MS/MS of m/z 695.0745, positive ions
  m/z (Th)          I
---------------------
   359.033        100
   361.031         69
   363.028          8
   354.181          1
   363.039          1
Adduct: [2M+Na]+
Formula: C16H14Cl2N2O2
Instrument: Bruker timsTOF Pro 2
Collision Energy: stepped 20/40/60 eV
Ccs: 246.0
